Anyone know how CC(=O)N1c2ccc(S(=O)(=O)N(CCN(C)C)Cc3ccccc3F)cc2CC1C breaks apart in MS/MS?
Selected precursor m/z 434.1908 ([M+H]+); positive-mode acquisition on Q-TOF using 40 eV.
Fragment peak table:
72.0809: 0.92 "C4H10N+" | 109.0451: 1.00 "C7H6F+" | 148.0763: 0.34 | 151.0544: 0.07 | 152.0878: 0.08 "C9H11FN+" | 174.0919: 0.72 | 190.0865: 0.17 | 238.0539: 0.33 "C11H12NO3S+" | 281.0957: 0.06 "C13H17N2O3S+" | 283.1369: 0.09 | 389.1333: 0.17 "C20H22FN2O3S+" | 434.1910: 0.09 "C22H29FN3O3S+"
CCS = 204.4
